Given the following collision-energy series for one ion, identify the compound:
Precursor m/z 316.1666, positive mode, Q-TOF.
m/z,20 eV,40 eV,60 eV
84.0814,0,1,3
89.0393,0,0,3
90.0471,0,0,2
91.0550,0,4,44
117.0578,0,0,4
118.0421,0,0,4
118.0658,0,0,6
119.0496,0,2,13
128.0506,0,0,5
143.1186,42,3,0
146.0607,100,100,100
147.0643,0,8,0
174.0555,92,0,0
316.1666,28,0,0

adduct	[M+H]+
formula	C17H21N3O3
smiles	CNC(=O)C1CCCN(C(=O)CN2Cc3ccccc3C2=O)C1
